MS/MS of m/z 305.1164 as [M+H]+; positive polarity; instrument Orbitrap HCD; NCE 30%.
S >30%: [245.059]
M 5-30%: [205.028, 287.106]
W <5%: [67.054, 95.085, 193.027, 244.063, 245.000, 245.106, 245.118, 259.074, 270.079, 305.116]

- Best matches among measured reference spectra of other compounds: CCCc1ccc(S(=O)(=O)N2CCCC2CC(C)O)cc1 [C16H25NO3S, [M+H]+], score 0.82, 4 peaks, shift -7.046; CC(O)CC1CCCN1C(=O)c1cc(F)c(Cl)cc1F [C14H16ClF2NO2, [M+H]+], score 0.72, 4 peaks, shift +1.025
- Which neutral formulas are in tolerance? C15H17ClN4O (+0.1 ppm), C10H22FO7P (+1.3 ppm), C12H18ClFN4O2 (-3.6 ppm), C10H17ClF4N4 (+4.4 ppm); 24 CHNOPSFCl formulas within 5 ppm
- Give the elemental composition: C15H17ClN4O
- Molecular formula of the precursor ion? C15H18ClN4O+
- Top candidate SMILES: CC(O)CC1CCCN1c1nc2cc(Cl)ccn2c1C#N
